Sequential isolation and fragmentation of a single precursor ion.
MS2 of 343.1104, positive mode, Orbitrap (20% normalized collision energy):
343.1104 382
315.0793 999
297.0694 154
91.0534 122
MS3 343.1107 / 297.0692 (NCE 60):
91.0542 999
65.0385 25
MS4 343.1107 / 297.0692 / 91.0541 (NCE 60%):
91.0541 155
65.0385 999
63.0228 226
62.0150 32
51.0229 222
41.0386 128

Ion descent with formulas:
C18H19N2O3S+, minus C2H6O gives C16H13N2O2S+, minus C9H6N2O2S gives C7H7+
Question: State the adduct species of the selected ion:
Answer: [M+H]+
Question: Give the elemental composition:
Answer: C18H18N2O3S
Question: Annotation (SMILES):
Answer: n1(Cc2ccccc2)c(C)nc2c(C(=O)OCC)sc(C)c2c1=O
Question: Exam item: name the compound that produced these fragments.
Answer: ethyl 3-benzyl-2,5-dimethyl-4-oxo-3,4-dihydrothieno[3,4-d]pyrimidine-7-carboxylate
